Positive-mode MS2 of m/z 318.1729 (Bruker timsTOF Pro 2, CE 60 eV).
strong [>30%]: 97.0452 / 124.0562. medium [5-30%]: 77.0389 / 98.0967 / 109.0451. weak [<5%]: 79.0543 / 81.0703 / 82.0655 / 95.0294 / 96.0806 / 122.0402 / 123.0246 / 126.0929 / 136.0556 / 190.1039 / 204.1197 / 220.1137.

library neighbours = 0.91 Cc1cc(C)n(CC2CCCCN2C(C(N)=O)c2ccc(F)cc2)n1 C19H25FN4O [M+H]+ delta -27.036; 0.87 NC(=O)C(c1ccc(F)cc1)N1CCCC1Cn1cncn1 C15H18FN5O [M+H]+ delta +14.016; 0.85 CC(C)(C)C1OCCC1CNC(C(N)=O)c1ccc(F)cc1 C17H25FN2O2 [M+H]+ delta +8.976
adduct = [M+H]+
formula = C16H20FN5O
fragments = 124.0562 C7H7FN+, 109.0451 C7H6F+, 98.0967 C6H12N+, 97.0452 C6H6F+, 77.0389 C6H5+
name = 2-(4-fluorophenyl)-2-{2-[(1H-1,2,4-triazol-1-yl)methyl]piperidin-1-yl}acetamide
smiles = C1CCCN(C(C(N)=O)c2ccc(F)cc2)C1Cn1cncn1
